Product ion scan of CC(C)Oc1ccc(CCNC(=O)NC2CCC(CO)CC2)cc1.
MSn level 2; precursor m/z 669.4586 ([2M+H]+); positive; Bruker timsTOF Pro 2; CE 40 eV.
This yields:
121.065=13% C8H9O+
130.123=4% C7H16NO+
163.112=100% C11H15O+
180.139=61% C11H18NO+
293.187=3% C16H25N2O3+
335.234=94% C19H31N2O3+
